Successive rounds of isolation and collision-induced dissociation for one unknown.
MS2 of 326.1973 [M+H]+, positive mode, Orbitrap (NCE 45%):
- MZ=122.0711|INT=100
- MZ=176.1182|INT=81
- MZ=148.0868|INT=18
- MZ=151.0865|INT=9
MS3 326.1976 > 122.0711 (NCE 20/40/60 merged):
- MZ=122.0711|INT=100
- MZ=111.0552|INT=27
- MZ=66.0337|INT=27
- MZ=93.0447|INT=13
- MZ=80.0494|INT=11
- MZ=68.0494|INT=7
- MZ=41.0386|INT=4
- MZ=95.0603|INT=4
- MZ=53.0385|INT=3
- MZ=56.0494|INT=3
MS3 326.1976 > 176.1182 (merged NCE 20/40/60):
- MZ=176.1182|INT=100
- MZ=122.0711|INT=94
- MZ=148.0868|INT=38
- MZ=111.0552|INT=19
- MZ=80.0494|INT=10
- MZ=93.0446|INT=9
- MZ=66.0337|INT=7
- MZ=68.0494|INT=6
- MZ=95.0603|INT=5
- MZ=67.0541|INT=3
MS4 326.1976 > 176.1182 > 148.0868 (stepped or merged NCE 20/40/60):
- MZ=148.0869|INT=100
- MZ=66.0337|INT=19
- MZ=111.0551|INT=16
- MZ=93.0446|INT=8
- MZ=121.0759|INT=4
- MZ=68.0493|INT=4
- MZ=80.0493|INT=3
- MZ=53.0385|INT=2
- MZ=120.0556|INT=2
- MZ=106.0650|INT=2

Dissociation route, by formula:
C18H24N5O+ -(C12H16N2O)-> C6H8N3+
C18H24N5O+ -(C8H10N2O)-> C10H14N3+ -(C2H4)-> C8H10N3+
Question: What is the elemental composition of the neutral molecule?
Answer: C18H23N5O
Question: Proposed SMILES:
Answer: Cc1ccnc(N2CCC(n3nc4c(cc3=O)CCCC4)CC2)n1
